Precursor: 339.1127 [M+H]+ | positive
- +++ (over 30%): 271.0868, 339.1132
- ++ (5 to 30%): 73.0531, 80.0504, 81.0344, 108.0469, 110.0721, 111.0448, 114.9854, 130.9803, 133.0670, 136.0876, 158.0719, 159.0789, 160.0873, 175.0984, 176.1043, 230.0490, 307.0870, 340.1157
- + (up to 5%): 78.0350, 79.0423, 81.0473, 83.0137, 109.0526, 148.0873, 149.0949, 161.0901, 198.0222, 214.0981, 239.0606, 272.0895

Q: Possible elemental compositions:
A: C9H21F2N2O7P (-0.1 ppm), C14H18N4O4S (+1.6 ppm), C11H19FN4O5S (-1.8 ppm), C21H19ClO2 (-5.7 ppm), C10H11F5N8 (+8.1 ppm); 82 CHNOPSFCl formulas within 10 ppm
Q: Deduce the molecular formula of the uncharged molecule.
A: C14H18N4O4S
Q: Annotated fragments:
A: 271.0868 C10H15N4O3S+; 160.0873 C9H10N3+; 136.0876 C7H10N3+
Q: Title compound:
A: 3-cyclopropyl-5-[(2S,4R)-1-(furan-2-sulfonyl)-4-methoxypyrrolidin-2-yl]-1H-1,2,4-triazole
Q: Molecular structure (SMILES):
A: COC1CC(c2nc(C3CC3)n[nH]2)N(S(=O)(=O)c2ccco2)C1
Q: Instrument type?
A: Bruker timsTOF Pro 2
Q: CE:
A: 20/40/60 eV combined
Q: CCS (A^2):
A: 173.3
